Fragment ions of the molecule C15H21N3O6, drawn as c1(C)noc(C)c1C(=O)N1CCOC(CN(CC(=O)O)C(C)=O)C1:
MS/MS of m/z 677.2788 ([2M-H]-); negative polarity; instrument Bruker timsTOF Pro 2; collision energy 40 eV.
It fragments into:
mz,intensity,formula
338.137,100,C15H20N3O6-
296.126,26,C13H18N3O5-
140.035,5,C6H6NO3-
221.093,2,C11H13N2O3-
